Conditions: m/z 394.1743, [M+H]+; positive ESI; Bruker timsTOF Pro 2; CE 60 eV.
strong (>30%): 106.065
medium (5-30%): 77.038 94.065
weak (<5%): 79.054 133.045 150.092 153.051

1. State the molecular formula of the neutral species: C20H22F3N3O2
2. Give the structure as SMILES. CCNC(=O)c1ccc(CNC(=O)NC(C)c2ccc(C(F)(F)F)cc2)cc1
3. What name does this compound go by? N-ethyl-4-[({[(1R)-1-[4-(trifluoromethyl)phenyl]ethyl]carbamoyl}amino)methyl]benzamide
